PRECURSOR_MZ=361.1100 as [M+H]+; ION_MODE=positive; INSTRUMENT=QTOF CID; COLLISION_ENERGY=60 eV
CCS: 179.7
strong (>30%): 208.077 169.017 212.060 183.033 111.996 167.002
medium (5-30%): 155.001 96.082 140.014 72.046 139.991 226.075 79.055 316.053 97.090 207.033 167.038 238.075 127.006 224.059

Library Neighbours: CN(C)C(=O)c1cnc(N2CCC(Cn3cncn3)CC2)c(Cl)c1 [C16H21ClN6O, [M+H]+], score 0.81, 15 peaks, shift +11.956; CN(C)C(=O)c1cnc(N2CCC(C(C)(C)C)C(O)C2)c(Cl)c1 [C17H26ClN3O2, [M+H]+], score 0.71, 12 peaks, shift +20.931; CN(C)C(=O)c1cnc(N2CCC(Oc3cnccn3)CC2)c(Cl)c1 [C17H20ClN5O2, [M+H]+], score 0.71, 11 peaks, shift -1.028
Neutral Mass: 360.1023
Formula: C14H21ClN4O3S
Smiles: CN(C)C(=O)c1cnc(N2CCC(CS(N)(=O)=O)CC2)c(Cl)c1
